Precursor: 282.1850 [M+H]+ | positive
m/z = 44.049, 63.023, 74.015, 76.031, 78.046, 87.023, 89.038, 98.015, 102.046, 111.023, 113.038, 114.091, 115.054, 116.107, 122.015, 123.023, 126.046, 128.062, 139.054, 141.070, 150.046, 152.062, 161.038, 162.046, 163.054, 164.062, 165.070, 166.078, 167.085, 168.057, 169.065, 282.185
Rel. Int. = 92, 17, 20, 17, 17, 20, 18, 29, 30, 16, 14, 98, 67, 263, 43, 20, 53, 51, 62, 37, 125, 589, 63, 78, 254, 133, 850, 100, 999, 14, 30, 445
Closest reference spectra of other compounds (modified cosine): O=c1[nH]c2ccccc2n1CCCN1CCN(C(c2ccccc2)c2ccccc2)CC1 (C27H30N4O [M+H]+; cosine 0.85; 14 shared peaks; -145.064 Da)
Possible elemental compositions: C19H23NO (-0.9 ppm), C11H27N3O3S (+1.5 ppm), C11H25ClFN5 (-1.9 ppm), C14H23F4N (+3.8 ppm), C16H24FNO2 (-4.9 ppm); 7 CHNOPSFCl formulas within 5 ppm
Best-fit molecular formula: C19H23NO
What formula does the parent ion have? C19H24NO+
Classification: Benzenoids > Benzene and substituted derivatives > Diphenylmethanes
Identify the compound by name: diphenylpyraline
Molecular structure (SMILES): CN1CCC(OC(c2ccccc2)c2ccccc2)CC1
MS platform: Orbitrap ID-X, MSn scans merged into one pseudo-MS2
Collision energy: stepped or merged NCE 20/40/45/60
